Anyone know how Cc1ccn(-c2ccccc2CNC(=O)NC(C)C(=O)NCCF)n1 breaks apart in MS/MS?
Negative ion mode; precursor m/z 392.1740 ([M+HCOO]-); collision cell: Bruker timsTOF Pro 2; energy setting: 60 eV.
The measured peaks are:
81.045 4
111.056 10
113.072 100
116.050 39
129.057 7
130.067 12
133.079 22
144.033 8
157.075 8
185.110 4
199.085 5
202.097 13
283.122 8
